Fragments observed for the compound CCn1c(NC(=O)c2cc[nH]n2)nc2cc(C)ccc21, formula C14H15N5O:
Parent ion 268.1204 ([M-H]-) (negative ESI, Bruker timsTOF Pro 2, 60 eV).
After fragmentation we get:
67.0304 5 C3H3N2-
144.0567 6 C8H6N3-
145.0644 42
146.0727 100 C8H8N3-
171.0450 2 C9H5N3O-
Collision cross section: 165.2
